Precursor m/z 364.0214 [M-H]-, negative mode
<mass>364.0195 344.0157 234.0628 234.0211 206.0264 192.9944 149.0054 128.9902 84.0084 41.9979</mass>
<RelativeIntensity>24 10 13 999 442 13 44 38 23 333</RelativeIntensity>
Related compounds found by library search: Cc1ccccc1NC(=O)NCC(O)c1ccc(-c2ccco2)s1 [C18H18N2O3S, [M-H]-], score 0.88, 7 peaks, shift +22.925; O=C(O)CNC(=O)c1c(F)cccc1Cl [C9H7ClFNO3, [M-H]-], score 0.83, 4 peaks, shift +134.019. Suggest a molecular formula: C17H13ClFNO3S. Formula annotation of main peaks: 41.9979 CNO-. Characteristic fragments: 41.9979 = cyanate. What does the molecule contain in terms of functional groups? amide; alcohol; benzene ring; furan; thiophene; aryl fluoride; aryl chloride. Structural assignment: O=C(NCC(O)c1ccc(-c2ccsc2)o1)c1c(F)cccc1Cl. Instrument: Orbitrap ID-X. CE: NCE 15.
